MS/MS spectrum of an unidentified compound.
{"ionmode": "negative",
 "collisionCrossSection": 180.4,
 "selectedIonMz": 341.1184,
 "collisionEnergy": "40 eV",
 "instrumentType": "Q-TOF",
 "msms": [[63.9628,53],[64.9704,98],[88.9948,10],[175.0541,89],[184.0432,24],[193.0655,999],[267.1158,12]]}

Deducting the [M-H]- adduct from the precursor gives 341.1184 + 1.0073 = 342.1257 Da.
Accurate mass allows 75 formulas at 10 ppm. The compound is C15H22N2O5S (+2.1 ppm, 6 rings plus double bonds).
Taking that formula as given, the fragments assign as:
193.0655 C6H13N2O3S-, loss of C9H8O2
175.0541 C6H11N2O2S-, loss of C9H10O3
64.9704 HO2S-, loss of C15H20N2O3
63.9628 O2S-, loss of C15H21N2O3
Record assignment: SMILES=Cc1cc(C(=O)O)cc(S(=O)(=O)NCCN2CCOCC2)c1C; formula=C15H22N2O5S
